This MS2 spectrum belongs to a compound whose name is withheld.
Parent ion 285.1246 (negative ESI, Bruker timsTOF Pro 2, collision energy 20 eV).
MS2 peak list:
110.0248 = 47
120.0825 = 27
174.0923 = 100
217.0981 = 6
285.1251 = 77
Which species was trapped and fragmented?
[M-H]-
So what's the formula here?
C16H18N2O3
Structure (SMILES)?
Cc1cc(C)cc(NC(=O)CCNC(=O)c2ccco2)c1
